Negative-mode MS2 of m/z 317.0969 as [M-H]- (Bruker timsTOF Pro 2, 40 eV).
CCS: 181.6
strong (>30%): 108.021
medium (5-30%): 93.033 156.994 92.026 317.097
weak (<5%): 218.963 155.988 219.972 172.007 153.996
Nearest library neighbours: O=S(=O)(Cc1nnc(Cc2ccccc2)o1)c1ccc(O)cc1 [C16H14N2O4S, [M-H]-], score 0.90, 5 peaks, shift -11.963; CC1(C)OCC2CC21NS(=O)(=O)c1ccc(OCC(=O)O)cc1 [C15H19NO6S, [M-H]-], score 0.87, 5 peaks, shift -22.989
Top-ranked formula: C16H18N2O3S
Q: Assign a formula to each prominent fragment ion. 155.988 C6H4O3S-, 93.033 C6H5O-, 92.026 C6H4O-
What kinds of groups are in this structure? phenol; sulfonamide; benzene ring; pyridine; piperidine
Assigned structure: O=S(=O)(c1ccccc1O)N1CCC(c2ccncc2)CC1
